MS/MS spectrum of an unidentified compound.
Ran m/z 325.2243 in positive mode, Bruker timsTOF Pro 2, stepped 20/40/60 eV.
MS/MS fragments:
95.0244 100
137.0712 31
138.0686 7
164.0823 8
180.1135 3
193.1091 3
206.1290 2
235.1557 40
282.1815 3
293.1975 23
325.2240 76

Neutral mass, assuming [M+H]+: 325.2243 - 1.0073 = 324.2170 Da.
Candidates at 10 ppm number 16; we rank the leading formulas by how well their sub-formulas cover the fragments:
C16H28N4O3 +2.7 ppm, 97%
C21H28N2O -9.7 ppm, 60%
C11H29ClN8O +5.4 ppm, 33%
Unlike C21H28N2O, C16H28N4O3 can explain m/z 235.1557, namely as C12H19N4O+.
Best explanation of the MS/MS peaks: C16H28N4O3 (+2.7 ppm, RDBE 5).
Fragments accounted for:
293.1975 C15H25N4O2+, loss of methanol (CH4O)
235.1557 C12H19N4O+, loss of C4H10O2
164.0823 C8H10N3O+, loss of C8H19NO2
137.0712 C7H9N2O+, loss of C9H20N2O2
95.0244 C4H3N2O+, loss of C12H26N2O2
Fragment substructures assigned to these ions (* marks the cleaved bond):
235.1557 *C(*)N1CCN(C(=O)c2ccnn2C(C)C)CC1
137.0712 *C(=O)c1ccnn1C(C)C
95.0244 *C(=O)c1ccnn1*
Hit: 1-(1,3-dimethoxypropan-2-yl)-4-[1-(propan-2-yl)-1H-pyrazole-5-carbonyl]piperazine, C16H28N4O3, COCC(COC)N1CCN(C(=O)c2ccnn2C(C)C)CC1
